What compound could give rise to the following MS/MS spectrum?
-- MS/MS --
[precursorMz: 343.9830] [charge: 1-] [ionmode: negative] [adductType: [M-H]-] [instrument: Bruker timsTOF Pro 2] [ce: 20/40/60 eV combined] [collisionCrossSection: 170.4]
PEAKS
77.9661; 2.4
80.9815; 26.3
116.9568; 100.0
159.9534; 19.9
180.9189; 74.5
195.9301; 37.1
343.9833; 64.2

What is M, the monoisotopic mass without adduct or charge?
344.9896
Proposed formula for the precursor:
C13H11ClNO4S2-
Interpret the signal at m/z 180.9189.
C4H2ClO2S2-
Molecular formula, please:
C13H12ClNO4S2
Structure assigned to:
(2R)-2-(5-chlorothiophene-2-sulfonamido)-3-phenylpropanoic acid
Identify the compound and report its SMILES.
O=C(O)C(Cc1ccccc1)NS(=O)(=O)c1ccc(Cl)s1
